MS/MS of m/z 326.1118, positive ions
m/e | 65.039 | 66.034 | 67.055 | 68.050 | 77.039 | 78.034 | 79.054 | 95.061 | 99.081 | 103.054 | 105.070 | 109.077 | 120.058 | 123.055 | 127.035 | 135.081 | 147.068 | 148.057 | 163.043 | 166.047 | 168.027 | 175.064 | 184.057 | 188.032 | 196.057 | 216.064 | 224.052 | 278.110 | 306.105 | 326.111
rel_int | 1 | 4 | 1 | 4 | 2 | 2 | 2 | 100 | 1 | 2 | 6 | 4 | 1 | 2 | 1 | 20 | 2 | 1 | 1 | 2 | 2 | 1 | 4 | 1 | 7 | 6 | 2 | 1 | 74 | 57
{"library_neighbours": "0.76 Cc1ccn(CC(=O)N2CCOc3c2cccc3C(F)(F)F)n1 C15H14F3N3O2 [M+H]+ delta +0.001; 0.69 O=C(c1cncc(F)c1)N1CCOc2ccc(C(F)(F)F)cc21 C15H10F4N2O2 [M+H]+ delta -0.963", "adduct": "[M+H]+", "formula": "C15H14F3N3O2", "neutral_losses": "FH (hydrogen fluoride) to 306.105", "smiles": "c1cc(C(F)(F)F)cc2c1OCCN2C(=O)Cn1ccc(C)n1", "instrument": "Bruker timsTOF Pro 2", "collision_energy": "stepped 20/40/60 eV", "ccs": "170.3"}
